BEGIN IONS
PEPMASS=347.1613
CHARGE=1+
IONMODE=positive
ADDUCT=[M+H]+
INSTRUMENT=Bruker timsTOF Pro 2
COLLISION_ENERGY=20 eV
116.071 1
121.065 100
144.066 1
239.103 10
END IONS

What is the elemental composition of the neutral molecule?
C18H22N2O5
Can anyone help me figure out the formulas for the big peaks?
239.103 C11H15N2O4+, 121.065 C8H9O+
Single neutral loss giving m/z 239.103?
C7H8O
What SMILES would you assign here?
O=C(OCC1CCNC1=O)C1CC(=O)N(Cc2ccc(OC)cc2)C1
